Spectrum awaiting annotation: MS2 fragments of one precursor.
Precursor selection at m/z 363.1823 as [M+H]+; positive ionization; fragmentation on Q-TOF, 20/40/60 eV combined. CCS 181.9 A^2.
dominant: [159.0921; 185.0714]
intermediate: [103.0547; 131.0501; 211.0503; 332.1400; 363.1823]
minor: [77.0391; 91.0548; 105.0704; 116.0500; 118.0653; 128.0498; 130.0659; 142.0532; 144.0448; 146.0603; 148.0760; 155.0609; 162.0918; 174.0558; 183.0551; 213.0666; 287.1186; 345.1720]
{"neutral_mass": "362.1743", "precursor_ion": "C21H23N4O2+", "fragments": "332.1400 C20H18N3O2+, 185.0714 C11H9N2O+, 159.0921 C10H11N2+, 148.0760 C9H10NO+, 131.0501 C9H7O+, 103.0547 C8H7+, 91.0548 C7H7+, 77.0391 C6H5+", "neutral_losses": "CH5N (methylamine) to 332.1400", "diagnostic_ions": "91.0548 = benzyl/tropylium; 77.0391 = phenyl", "formula": "C21H22N4O2", "rdbe": "13", "groups": "amide, benzene ring, pyrazole", "smiles": "CNC(=O)c1cccc(CCNC(=O)c2cn(C)nc2-c2ccccc2)c1"}
